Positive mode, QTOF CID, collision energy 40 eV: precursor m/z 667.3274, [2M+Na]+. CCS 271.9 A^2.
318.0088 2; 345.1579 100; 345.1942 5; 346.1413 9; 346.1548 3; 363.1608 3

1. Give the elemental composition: C20H22N2O2
2. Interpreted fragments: 345.1579 C20H22N2NaO2+
